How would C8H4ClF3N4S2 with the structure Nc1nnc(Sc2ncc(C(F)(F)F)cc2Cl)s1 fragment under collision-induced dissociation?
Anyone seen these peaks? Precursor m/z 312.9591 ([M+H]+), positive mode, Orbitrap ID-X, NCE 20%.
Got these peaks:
above 30% of base peak: 312.9591 [C8H5ClF3N4S2+]
5-30%: 237.0148 270.9375 276.9826 [C8H4F3N4S2+]
